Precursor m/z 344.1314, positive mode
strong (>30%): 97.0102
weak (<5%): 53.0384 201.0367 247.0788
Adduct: [M+H]+
Neutral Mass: 343.1242
Formula: C19H21NO3S
Fragments: 97.0102 C5H5S+
Rdbe: 10
Smiles: CCOc1cc(CNCc2ccco2)ccc1OCc1cccs1
Name: N-[3-ethoxy-4-(2-thienylmethoxy)benzyl]-N-(2-furylmethyl)amine
Instrument: Orbitrap ID-X
Collision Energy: stepped or merged NCE 15/20/60
